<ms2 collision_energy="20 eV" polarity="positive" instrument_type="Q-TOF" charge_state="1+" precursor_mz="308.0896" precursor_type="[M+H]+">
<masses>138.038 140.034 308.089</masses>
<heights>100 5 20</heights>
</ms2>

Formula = C14H17N3OS2
Rdbe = 8
Smiles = CCCc1cc(O)nc(SCc2csc(C3CC3)n2)n1
